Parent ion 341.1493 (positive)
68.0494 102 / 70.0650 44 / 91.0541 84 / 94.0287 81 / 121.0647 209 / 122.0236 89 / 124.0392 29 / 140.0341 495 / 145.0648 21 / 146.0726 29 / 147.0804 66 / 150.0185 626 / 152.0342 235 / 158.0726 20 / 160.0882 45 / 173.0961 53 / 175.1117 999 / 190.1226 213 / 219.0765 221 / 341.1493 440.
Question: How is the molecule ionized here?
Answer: [M+H]+
Question: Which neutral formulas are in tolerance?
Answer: C19H20N2O4 (-0.8 ppm), C19H26ClFS (-2.2 ppm), C14H29ClN2OS2 (+3.1 ppm); 30 CHNOPSFCl formulas within 5 ppm
Question: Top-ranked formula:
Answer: C19H20N2O4
Question: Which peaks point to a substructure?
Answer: 91.0541 = benzyl/tropylium
Question: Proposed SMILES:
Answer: COc1cccc(CC2CCCN2C(=O)c2cncc(C(=O)O)c2)c1
Question: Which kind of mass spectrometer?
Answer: Orbitrap ID-X
Question: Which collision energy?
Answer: stepped or merged NCE 20/30/60
